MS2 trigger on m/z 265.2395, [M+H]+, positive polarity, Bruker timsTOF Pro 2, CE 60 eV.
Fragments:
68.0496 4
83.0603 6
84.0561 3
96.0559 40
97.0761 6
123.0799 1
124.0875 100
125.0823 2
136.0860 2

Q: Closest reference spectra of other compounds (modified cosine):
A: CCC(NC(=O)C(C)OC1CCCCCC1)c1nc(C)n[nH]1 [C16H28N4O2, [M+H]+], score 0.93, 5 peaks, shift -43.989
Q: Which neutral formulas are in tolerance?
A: C12H29FN4O (-1.2 ppm), C15H28N4 (+3.1 ppm)
Q: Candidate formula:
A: C15H28N4
Q: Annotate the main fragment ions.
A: 124.0875 C6H10N3+; 96.0559 C4H6N3+
Q: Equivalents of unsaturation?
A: 4
Q: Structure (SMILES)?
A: CC(C)C(CNCCc1nnc2n1CCC2)C(C)C
Q: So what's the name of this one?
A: [3-methyl-2-(propan-2-yl)butyl](2-{5H,6H,7H-pyrrolo[2,1-c][1,2,4]triazol-3-yl}ethyl)amine
